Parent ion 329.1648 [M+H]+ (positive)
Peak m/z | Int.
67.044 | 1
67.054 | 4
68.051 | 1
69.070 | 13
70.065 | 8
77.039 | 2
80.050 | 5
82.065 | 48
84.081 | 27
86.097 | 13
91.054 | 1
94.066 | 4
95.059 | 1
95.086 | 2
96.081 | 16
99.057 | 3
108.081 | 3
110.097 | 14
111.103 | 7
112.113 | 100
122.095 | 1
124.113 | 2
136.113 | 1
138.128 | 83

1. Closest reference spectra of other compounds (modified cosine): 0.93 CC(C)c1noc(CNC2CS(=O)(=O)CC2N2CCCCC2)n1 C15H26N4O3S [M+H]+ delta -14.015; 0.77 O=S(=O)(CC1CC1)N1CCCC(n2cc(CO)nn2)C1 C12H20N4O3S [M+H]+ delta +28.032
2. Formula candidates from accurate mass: C14H22ClFN6 (-1.0 ppm), C14H24N4O3S (+1.9 ppm), C11H23ClF2N6O (-4.5 ppm), C14H21FN4O4 (+8.7 ppm); 42 CHNOPSFCl formulas within 10 ppm
3. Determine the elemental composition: C14H24N4O3S
4. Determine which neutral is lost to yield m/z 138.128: C5H9N3O3S
5. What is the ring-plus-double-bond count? 5
6. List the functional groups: sulfone; secondary amine; tertiary amine; piperidine
7. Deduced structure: C1(NCc2nc(CC)no2)CS(=O)(=O)CC1N1CCCCC1
8. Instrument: Bruker timsTOF Pro 2
9. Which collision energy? 60 eV
10. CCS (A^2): 174.9
